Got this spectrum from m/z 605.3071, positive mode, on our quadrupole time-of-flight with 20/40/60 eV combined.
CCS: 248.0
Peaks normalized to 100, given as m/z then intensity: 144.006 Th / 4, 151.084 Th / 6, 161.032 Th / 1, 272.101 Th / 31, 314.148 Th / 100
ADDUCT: [2M+Na]+
FORMULA: C15H21N3O3
PRECURSOR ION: C30H42N6NaO6+
GROUPS: amide; lactam; pyridine
SMILES: c1(OC(C)C)ncccc1C(=O)NC1CCCCNC1=O
